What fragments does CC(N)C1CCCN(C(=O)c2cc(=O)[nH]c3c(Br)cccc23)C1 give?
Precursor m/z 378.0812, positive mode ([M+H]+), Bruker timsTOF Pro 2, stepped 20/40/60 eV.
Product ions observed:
mz,intensity,formula
193.9603,999,C8H5BrN+
378.0816,831,C17H21BrN3O2+
361.0545,660,C17H18BrN2O2+
249.9502,514,C10H5BrNO2+
221.9552,452,C9H5BrNO+
Ion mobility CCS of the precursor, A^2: 187.5
